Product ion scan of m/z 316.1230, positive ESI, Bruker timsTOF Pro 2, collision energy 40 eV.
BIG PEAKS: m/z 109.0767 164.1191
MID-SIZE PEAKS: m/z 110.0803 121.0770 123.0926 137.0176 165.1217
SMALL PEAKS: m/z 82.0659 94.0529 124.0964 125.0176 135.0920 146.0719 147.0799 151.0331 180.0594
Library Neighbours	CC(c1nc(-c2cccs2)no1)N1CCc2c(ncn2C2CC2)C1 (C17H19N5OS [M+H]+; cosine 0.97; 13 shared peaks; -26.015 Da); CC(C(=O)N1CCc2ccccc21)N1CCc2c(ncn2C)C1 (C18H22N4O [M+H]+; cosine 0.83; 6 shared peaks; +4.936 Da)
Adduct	[M+H]+
Formula	C15H17N5OS
Precursor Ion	C15H18N5OS+
Fragments	164.1191 C9H14N3+, 123.0926 C7H11N2+, 109.0767 C6H9N2+
Smiles	CC(c1nc(-c2cccs2)no1)N1CCc2c(ncn2C)C1
Name	5-(1-{1-methyl-1H,4H,5H,6H,7H-imidazo[4,5-c]pyridin-5-yl}ethyl)-3-(thiophen-2-yl)-1,2,4-oxadiazole
